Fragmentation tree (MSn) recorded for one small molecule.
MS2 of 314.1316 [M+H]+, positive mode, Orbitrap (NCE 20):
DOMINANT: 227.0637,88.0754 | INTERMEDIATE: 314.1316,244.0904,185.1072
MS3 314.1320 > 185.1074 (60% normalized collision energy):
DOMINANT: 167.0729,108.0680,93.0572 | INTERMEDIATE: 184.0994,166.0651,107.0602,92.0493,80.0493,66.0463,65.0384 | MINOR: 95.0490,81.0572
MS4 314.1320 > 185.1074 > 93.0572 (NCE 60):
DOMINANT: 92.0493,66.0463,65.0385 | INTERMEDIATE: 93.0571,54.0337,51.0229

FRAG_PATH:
C17H20N3OS+ -(C5H7NOS)-> C12H13N2+ -(C6H6N)-> C6H7N+
FORMULA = C17H19N3OS
SMILES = CC(C)C(=O)NC(=S)Nc1ccc(Nc2ccccc2)cc1
